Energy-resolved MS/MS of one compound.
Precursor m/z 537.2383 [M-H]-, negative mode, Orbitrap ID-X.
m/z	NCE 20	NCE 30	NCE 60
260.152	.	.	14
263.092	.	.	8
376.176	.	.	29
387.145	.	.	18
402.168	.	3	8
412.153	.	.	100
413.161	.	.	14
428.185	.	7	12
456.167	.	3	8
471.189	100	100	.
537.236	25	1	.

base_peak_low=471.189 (C23H28ClN6O3-); base_peak_high=412.153 (C21H23ClN5O2-)
1. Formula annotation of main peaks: 471.189 C23H28ClN6O3-; 428.185 C22H27ClN5O2-; 412.153 C21H23ClN5O2-
2. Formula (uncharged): C28H35ClN6O3
3. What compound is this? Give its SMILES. COc1c(Nc2ncc(Cl)c(NC3C4C=CC(C4)C3C(N)=O)n2)ccc2c1CCC(N1CCOCC1)CC2
